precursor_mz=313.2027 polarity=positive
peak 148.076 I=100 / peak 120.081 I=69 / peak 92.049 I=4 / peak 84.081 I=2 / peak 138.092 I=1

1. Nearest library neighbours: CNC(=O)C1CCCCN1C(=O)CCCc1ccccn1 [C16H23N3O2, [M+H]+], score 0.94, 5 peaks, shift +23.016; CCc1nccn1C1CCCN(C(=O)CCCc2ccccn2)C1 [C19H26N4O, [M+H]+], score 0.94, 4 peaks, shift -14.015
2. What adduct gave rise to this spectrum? [M+H]+
3. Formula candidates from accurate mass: C18H24N4O (+1.3 ppm), C16H29N2O2P (-4.0 ppm), C15H30F2O2S (+6.3 ppm), C15H28N4OS (-9.5 ppm), C18H29FOS (+10.0 ppm); 21 CHNOPSFCl formulas within 10 ppm
4. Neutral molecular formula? C18H24N4O
5. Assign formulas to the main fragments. 148.076 C9H10NO+; 120.081 C8H10N+; 92.049 C6H6N+
6. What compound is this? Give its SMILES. Cc1nccn1C1CCCN(C(=O)CCCc2ccccn2)C1
7. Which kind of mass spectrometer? Bruker timsTOF Pro 2
8. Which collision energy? 40 eV
9. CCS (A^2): 165.3
